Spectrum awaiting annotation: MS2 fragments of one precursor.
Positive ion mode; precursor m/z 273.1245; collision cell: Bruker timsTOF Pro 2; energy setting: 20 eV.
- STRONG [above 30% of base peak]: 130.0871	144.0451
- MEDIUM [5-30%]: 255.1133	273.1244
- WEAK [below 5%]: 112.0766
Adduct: [M+H]+
Formula: C15H16N2O3
Smiles: O=C(O)C1CCCN(C(=O)c2c[nH]c3ccccc23)C1
Name: 1-(1H-indole-3-carbonyl)piperidine-3-carboxylic acid
